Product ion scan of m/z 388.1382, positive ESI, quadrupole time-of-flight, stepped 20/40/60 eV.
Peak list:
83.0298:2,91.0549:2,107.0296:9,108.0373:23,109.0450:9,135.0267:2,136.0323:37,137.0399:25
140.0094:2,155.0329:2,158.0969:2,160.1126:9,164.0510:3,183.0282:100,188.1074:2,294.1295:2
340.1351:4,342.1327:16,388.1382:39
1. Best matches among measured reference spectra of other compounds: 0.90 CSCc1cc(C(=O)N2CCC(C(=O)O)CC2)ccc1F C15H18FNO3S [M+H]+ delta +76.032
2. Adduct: [M+H]+
3. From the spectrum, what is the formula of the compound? C21H22FNO3S
4. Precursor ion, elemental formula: C21H23FNO3S+
5. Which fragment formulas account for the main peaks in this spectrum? 342.1327 C20H21FNOS+, 183.0282 C9H8FOS+, 160.1126 C11H14N+, 137.0399 C8H6FO+, 136.0323 C8H5FO+, 109.0450 C7H6F+, 108.0373 C7H5F+, 107.0296 C7H4F+
6. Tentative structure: CSCc1cc(C(=O)N2CCC(C(=O)O)(c3ccccc3)CC2)ccc1F
